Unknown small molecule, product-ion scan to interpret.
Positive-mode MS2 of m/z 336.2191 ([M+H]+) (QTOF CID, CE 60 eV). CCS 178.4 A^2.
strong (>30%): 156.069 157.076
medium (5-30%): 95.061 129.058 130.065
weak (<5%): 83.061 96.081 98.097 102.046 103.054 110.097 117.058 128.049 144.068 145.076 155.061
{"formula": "C20H25N5", "smiles": "CN1CCCC(CNc2ccnc3ccccc23)C1c1ccnn1C"}
